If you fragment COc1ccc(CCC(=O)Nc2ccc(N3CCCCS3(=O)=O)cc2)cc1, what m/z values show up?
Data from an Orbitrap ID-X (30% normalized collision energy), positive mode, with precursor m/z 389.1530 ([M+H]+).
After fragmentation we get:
Ion m/z,INTENSITY (%),label
108.0681,5.0,C6H8N2+
121.0645,100.0,C8H9O+
163.0751,5.2,C10H11O2+
163.1227,15.0,C10H15N2+
227.0847,24.4,C10H15N2O2S+
296.1522,5.4,C18H20N2O2+
325.1909,22.2,C20H25N2O2+
389.1525,5.2,C20H25N2O4S+
